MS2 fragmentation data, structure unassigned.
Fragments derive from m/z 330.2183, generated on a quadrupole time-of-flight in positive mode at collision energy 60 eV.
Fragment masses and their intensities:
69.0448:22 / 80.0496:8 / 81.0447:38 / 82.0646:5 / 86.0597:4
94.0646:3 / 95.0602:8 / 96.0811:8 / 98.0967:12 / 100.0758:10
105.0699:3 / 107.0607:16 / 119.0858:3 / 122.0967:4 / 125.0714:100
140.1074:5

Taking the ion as [M+H]+, the neutral mass is 330.2183 - 1.0073 = 329.2110 Da.
Within 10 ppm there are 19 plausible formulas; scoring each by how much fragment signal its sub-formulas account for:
C16H28FN3O3 -1.4 ppm, 97%
C19H27N3O2 +2.1 ppm, 97%
C12H24FN9O +6.8 ppm, 98%
C16H31N3O2S -8.1 ppm, 97%
Tie-break: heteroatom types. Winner C19H27N3O2 (+2.1 ppm, RDBE 8); runner-up C12H24FN9O needs more element kinds.
Fragment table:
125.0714 C6H9N2O+, loss of C13H19NO
107.0607 C6H7N2+, loss of C13H21NO2
100.0758 C5H10NO+, loss of C14H18N2O
98.0967 C6H12N+, loss of C13H16N2O2
96.0811 C6H10N+, loss of C13H18N2O2
95.0602 C5H7N2+, loss of C14H21NO2
81.0447 C4H5N2+, loss of C15H23NO2
80.0496 C5H6N+, loss of C14H22N2O2
69.0448 C3H5N2+, loss of C16H23NO2
Our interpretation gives 1-[4-(2,5-dimethylphenoxy)piperidin-1-yl]-3-(1H-pyrazol-1-yl)propan-2-ol (C19H27N3O2): Cc1ccc(C)c(OC2CCN(CC(O)Cn3cccn3)CC2)c1
